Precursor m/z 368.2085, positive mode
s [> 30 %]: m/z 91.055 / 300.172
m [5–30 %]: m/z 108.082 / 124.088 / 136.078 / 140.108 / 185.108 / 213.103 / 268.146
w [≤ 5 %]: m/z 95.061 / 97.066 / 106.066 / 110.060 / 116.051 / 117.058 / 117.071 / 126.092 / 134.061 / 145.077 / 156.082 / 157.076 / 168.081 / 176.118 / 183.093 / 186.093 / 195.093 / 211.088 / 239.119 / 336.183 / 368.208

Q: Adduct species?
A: [M+H]+
Q: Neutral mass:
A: 367.2008
Q: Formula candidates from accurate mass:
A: C20H25N5O2 (+1.1 ppm), C12H26F5N5O2 (+1.5 ppm), C15H25F4N5O (+4.6 ppm), C14H30ClN5O4 (+7.1 ppm); 35 CHNOPSFCl formulas within 10 ppm
Q: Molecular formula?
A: C20H25N5O2
Q: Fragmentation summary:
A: 300.172 C17H22N3O2+, 213.103 C13H13N2O+, 91.055 C7H7+
Q: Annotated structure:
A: COC1(c2nc(Cc3ccccc3)no2)CCN(CCn2cccn2)CC1
Q: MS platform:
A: Bruker timsTOF Pro 2
Q: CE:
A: 40 eV
Q: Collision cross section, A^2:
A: 194.8
